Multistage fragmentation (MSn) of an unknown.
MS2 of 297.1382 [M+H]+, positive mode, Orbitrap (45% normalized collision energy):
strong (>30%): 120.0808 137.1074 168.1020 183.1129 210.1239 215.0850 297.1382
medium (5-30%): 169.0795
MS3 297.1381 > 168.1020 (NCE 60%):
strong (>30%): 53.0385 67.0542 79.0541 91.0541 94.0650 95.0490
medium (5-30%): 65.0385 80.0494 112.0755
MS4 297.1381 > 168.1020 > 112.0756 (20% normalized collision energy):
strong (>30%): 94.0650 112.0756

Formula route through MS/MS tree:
C13H21N4O2S+ -(C4H7N3S)-> C9H14NO2+ -(C3H4O)-> C6H10NO+
Q: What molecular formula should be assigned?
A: C13H20N4O2S
Q: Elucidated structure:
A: CCc1nsc(N2CCC3(CC2)CC(O)CNC3=O)n1
